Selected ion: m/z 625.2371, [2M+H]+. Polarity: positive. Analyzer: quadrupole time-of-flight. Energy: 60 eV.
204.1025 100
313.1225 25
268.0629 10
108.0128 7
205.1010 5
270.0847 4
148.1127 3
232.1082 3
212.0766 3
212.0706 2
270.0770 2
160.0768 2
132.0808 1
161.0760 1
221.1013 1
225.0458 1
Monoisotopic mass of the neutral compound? 312.1144
Top-ranked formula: C14H20N2O4S
Precursor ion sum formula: C28H41N4O8S2+
Peak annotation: 268.0629 C12H14NO4S+; 204.1025 C12H14NO2+; 108.0128 C2H6NO2S+
What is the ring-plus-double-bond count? 6
Connectivity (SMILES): CC(C(=O)N1CC(O)C1)c1ccc(S(=O)(=O)N(C)C)cc1
